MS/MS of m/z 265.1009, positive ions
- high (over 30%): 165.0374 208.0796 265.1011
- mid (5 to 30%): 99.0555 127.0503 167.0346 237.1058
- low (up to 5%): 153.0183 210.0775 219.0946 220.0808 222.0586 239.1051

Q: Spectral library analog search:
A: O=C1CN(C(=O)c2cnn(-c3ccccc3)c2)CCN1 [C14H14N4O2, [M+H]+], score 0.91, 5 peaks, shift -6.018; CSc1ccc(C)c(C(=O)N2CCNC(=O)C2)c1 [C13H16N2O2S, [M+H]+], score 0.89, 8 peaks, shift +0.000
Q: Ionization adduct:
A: [M+H]+
Q: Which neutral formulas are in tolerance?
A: C11H10F2N6 (+0.5 ppm), C13H16N2O2S (+1.4 ppm), C8H17ClN6S (+4.7 ppm), C15H17ClO2 (+7.3 ppm); 24 CHNOPSFCl formulas within 10 ppm
Q: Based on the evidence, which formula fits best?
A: C13H16N2O2S
Q: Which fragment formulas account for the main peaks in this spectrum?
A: 237.1058 C12H17N2OS+; 208.0796 C11H14NOS+; 165.0374 C9H9OS+
Q: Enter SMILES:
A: O=C1CN(C(=O)c2csc3c2CCCC3)CCN1
Q: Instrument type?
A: Bruker timsTOF Pro 2
Q: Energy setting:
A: 20 eV
Q: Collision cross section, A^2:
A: 161.2
